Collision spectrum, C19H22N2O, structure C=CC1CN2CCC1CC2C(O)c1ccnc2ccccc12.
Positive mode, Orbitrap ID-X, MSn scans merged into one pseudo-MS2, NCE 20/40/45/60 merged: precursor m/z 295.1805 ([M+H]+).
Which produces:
  81.0698(25)
  115.0542(26)
  130.0651(34)
  156.0807(32)
  167.0730(36)
  168.0808(39)
  277.1701(32)
  295.1807(100)
